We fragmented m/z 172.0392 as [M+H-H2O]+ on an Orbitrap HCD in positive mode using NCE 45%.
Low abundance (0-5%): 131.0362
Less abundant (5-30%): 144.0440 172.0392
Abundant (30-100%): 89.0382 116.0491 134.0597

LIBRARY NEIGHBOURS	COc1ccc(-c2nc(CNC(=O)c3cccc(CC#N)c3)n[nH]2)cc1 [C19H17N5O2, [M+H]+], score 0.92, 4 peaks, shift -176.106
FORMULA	C10H7NO3
FRAGMENTS	144.0440 C9H6NO+; 116.0491 C8H6N+
NEUTRAL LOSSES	CO (carbon monoxide) to 144.0440
SMILES	O=C(O)c1ccc2cccnc2c1O
